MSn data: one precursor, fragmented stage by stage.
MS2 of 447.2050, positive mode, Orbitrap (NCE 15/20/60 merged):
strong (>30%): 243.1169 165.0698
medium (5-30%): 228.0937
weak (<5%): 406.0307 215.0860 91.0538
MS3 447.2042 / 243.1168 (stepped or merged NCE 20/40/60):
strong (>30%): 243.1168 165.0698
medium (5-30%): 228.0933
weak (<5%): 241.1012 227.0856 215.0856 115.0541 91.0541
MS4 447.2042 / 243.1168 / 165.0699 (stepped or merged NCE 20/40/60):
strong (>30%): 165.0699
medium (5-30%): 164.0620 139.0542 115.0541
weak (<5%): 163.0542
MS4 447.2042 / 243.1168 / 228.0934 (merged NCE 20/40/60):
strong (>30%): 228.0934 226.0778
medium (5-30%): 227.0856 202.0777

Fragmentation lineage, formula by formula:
C28H26F3N2+, minus C9H11F3N2 gives C19H15+, minus C6H6 gives C13H9+
C28H26F3N2+, minus C9H11F3N2 gives C19H15+, minus CH3 gives C18H12+
In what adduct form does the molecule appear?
[M+H]+
Which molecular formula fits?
C28H25F3N2
SMILES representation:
Cc1nc(CC2(C(F)(F)F)CC2)cn1C(c1ccccc1)(c1ccccc1)c1ccccc1
